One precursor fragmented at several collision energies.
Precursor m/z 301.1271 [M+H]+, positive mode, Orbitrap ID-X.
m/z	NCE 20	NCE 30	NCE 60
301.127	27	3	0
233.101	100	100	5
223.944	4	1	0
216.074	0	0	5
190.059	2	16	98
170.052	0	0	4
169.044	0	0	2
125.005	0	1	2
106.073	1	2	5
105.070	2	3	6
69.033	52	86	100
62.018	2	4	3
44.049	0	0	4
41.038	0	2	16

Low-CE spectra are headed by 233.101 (C9H12F3N4+); high-CE spectra are headed by 69.033 (C4H5O+).
Composition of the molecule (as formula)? C13H15F3N4O. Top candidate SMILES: O=C(C1CC1)N1CCN(c2nccc(C(F)(F)F)n2)CC1.
